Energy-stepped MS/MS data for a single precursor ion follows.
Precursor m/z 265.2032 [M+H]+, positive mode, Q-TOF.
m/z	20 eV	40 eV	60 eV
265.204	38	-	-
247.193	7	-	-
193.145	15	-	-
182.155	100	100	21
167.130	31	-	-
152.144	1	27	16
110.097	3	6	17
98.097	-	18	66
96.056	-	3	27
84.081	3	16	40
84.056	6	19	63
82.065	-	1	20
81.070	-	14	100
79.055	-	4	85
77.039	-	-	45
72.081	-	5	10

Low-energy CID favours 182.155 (C11H20NO+), whereas high-energy CID favours 81.070 (C6H9+).
fragments: 193.145 C10H17N4+; 182.155 C11H20NO+; 167.130 C8H15N4+; 152.144 C10H18N+; 110.097 C7H12N+; 98.097 C6H12N+; 96.056 C4H6N3+; 84.081 C5H10N+
formula: C14H24N4O
name: 7,7-dimethyl-9-[(1-methyl-1H-1,2,4-triazol-5-yl)methyl]-6-oxa-9-azaspiro[4.5]decane
smiles: Cn1ncnc1CN1CC(C)(C)OC2(CCCC2)C1
